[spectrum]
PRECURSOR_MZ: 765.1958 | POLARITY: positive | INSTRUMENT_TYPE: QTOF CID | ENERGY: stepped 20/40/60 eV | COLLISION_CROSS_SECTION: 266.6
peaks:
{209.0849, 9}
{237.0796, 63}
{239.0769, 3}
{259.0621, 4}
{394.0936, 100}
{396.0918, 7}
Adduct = [2M+Na]+
Formula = C19H18ClN3O3
Groups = lactam, tertiary amine, benzene ring, furan, aryl chloride
Smiles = CN(Cc1cc(-c2ccco2)on1)C1CCN(c2ccccc2Cl)C1=O
Name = 1-(2-chlorophenyl)-3-({[5-(furan-2-yl)-1,2-oxazol-3-yl]methyl}(methyl)amino)pyrrolidin-2-one
